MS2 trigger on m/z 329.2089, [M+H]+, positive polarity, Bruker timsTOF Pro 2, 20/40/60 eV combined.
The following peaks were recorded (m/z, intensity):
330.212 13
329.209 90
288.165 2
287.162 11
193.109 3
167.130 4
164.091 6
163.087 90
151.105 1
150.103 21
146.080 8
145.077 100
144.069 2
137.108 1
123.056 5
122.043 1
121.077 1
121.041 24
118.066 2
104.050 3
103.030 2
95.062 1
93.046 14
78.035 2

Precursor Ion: C17H25N6O+
Formula: C17H24N6O
Smiles: CCc1nc2n(n1)CCCC2NC(=O)c1cccnc1NC(C)C
